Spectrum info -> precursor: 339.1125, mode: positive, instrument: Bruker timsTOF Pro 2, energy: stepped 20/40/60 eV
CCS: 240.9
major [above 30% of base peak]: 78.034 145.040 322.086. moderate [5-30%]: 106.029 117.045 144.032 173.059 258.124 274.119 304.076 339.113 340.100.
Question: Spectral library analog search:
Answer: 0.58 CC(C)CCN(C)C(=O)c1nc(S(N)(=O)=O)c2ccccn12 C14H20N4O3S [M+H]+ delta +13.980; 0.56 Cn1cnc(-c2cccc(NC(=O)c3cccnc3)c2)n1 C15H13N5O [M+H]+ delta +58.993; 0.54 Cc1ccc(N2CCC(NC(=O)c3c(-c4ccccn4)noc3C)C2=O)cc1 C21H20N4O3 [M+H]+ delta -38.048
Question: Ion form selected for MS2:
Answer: [M+H]+
Question: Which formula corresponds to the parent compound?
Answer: C14H18N4O4S
Question: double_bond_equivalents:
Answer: 8
Question: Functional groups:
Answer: amide, sulfonamide, pyridine, imidazole
Question: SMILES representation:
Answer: CC1(CNC(=O)c2nc(S(N)(=O)=O)c3ccccn23)CCOC1
